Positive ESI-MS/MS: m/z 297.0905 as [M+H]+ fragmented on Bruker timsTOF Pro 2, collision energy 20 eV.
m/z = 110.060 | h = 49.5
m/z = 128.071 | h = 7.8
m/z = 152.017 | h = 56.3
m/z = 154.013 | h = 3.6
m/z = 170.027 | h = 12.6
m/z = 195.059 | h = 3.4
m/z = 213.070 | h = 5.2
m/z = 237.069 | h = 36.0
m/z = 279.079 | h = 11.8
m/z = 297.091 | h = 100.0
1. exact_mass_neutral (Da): 296.0831
2. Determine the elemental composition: C13H16N2O4S
3. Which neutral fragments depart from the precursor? C2H4O2 (acetic acid) to 237.069
4. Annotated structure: O=C(O)CC1CN(C(=O)c2csc(C3CC3)n2)CCO1
